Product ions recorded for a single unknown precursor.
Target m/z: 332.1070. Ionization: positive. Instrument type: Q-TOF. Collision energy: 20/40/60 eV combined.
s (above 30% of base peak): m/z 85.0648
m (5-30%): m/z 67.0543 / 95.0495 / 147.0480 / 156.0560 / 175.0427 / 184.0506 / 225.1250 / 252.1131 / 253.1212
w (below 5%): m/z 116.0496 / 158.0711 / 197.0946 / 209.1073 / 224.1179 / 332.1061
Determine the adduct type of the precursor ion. [M+H]+. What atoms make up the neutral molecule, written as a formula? C16H17N3O3S. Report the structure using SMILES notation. CS(=O)(=O)C1(c2nc(-c3cccc4[nH]ccc34)no2)CCCC1. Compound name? 4-[5-(1-methanesulfonylcyclopentyl)-1,2,4-oxadiazol-3-yl]-1H-indole.
